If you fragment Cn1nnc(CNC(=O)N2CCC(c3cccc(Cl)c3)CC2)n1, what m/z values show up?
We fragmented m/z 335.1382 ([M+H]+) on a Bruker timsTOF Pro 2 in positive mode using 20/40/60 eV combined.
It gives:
115.0547 7
116.0624 7
125.0158 45
128.0625 8
129.0705 24
140.0573 4
143.0861 12
144.0939 23
151.0316 15
165.0471 4
179.0627 25
180.0614 6
194.0740 4
196.0896 13
222.0689 100
335.1388 14
